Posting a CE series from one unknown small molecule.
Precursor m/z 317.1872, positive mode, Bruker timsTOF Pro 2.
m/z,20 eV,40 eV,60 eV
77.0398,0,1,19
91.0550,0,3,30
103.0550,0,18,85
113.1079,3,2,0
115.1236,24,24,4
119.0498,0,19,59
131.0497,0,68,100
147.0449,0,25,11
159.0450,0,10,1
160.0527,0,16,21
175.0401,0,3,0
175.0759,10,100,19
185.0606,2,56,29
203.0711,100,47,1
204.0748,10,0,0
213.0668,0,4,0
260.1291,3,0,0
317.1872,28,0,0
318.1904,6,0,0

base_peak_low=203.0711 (C12H11O3+); base_peak_high=131.0497 (C9H7O+)
1. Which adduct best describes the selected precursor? [M+H]+
2. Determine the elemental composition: C18H24N2O3
3. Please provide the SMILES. CC1CN(C(=O)C2CC2c2ccc3c(c2)OCCO3)CC(C)N1
